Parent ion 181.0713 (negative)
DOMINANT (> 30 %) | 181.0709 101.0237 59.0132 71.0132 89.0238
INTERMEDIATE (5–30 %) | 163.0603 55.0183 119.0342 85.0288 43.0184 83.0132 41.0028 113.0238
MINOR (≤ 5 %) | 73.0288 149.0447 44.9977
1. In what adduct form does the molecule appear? [M-H]-
2. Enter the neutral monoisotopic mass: 182.0790
3. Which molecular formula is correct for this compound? C6H14O6
4. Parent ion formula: C6H13O6-
5. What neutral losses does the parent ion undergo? H2O (water) to 163.0603
6. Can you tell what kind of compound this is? Organooxygen compounds / Carbohydrates and carbohydrate conjugates
7. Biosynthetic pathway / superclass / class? Carbohydrates / Saccharides
8. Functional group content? alcohol
9. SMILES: OCC(O)C(O)C(O)C(O)CO
10. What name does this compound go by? Allitol
11. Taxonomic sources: Theonella swinhoei, Aronia melanocarpa and 88 more
12. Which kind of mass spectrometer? Orbitrap ID-X
13. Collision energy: merged NCE 20/30/60
